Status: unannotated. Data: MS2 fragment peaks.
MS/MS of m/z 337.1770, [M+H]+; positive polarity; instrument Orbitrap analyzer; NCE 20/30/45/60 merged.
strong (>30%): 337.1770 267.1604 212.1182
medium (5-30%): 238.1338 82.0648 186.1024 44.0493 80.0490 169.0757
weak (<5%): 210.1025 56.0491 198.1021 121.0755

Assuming [M+H]+, subtracting the adduct gives 337.1770 - 1.0073 = 336.1697 Da for the neutral.
Accurate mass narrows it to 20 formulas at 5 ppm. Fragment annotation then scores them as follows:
C18H20N6O -0.4 ppm, 100%
C10H22ClFN10 -1.3 ppm, 89%
C10H24N8O3S +1.5 ppm, 100%
C15H21FN6O2 -3.8 ppm, 89%
Candidate C18H20N6O preferred (-0.4 ppm, RDBE 12); candidates such as C10H24N8O3S achieve the same coverage only with more heteroatom kinds.
Can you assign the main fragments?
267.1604 C16H19N4+, loss of C2H2N2O
238.1338 C15H16N3+, loss of C3H5N3O
212.1182 C13H14N3+, loss of C5H7N3O
186.1024 C11H12N3+, loss of C7H9N3O
82.0648 C5H8N+, loss of C13H13N5O
80.0490 C5H6N+, loss of C13H15N5O
44.0493 C2H6N+, loss of C16H15N5O
What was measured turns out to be Cc1ccccc1-c1ccc(N2CCN(Cc3nnco3)CC2)nn1, i.e. C18H20N6O.
